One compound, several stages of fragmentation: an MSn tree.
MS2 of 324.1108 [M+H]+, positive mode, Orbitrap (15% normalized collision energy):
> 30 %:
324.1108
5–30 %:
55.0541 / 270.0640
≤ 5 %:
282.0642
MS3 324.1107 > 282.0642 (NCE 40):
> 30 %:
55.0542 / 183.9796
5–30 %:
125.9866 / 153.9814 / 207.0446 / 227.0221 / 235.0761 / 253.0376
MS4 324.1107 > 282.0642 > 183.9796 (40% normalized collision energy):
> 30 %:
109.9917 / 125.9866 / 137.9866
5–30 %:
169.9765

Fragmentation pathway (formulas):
C15H19ClN3O3+ -(C3H6)-> C12H13ClN3O3+ -(C5H10N2)-> C7H3ClNO3+
1. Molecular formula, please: C15H18ClN3O3
2. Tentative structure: O=C(c1ccc([N+](=O)[O-])cc1Cl)N1CCN(CC2CC2)CC1
